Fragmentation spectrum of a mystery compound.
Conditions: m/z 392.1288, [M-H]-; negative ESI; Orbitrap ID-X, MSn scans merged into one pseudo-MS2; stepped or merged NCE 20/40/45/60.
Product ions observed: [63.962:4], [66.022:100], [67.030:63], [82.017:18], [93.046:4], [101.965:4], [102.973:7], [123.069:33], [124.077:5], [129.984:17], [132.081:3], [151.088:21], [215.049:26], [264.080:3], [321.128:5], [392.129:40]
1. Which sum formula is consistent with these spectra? C18H23N3O5S
2. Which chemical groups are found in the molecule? carboxylic acid, aniline nitrogen, sulfonamide, benzene ring, pyrazole
3. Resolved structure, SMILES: CN(c1cccc(CCC(=O)O)c1)S(=O)(=O)c1cnn(C2CCOCC2)c1
